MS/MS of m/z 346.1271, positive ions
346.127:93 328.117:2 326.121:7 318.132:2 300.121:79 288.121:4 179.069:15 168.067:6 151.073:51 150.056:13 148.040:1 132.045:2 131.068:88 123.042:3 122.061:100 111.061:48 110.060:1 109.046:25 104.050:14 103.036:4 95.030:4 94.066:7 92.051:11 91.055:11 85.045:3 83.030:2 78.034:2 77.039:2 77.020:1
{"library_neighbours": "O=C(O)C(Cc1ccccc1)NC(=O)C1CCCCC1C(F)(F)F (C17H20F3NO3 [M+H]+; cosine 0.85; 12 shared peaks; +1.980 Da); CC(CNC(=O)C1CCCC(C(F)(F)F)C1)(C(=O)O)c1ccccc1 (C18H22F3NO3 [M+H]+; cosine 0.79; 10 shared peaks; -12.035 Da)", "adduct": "[M+H]+", "candidate_formulas": "C8H21Cl2N9O2 (+0.9 ppm), C16H18F3NO4 (+3.0 ppm), C19H15N5O2 (-8.0 ppm); 67 CHNOPSFCl formulas within 10 ppm", "formula": "C16H18F3NO4", "neutral_losses": "FH (hydrogen fluoride) to 326.121; CH2O2 (formic acid (or H2O + CO)) to 300.121", "smiles": "O=C(O)COc1cccc(NC(=O)C2CCCCC2C(F)(F)F)c1", "name": "rac-2-{3-[(1R,2S)-2-(trifluoromethyl)cyclohexaneamido]phenoxy}acetic acid", "instrument": "Bruker timsTOF Pro 2", "collision_energy": "20/40/60 eV combined", "ccs": "173.6"}
